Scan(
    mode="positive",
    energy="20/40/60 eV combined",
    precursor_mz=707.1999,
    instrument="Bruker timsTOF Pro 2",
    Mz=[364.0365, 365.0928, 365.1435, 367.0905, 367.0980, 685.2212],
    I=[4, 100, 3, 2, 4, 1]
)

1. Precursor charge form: [2M+Na]+
2. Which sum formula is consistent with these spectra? C18H18N2O3S
